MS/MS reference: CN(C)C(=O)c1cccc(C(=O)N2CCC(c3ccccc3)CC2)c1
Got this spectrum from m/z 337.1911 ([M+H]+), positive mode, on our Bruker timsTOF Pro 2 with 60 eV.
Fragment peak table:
strong (>30%): 75.024 77.040 91.055 103.019 105.034 120.082 133.029 148.076
